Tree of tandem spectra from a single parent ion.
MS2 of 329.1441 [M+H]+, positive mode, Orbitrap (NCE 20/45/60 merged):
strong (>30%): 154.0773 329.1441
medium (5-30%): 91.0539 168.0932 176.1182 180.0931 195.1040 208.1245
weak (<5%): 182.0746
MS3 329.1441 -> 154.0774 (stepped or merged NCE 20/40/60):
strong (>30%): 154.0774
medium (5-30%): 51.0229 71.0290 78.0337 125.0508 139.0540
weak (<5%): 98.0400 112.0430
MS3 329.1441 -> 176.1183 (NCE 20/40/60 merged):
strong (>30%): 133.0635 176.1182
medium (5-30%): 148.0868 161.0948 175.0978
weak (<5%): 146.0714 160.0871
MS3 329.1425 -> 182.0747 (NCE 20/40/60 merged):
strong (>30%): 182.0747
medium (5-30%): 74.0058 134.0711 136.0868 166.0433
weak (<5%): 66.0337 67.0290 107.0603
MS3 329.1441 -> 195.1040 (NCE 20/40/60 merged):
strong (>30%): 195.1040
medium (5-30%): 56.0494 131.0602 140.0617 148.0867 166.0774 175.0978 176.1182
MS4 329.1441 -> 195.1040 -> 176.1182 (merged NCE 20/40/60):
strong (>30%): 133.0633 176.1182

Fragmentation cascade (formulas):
C14H22FN4O2S+ -(C7H13NO2S)-> C7H9FN3+
C14H22FN4O2S+ -(C4H8FNO2S)-> C10H14N3+
C14H22FN4O2S+ -(C5H10O2S)-> C9H12FN4+
Neutral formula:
C14H21FN4O2S
Molecular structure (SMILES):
CCc1ncnc(N2CCC(NS(=O)(=O)C3CC3)CC2)c1F
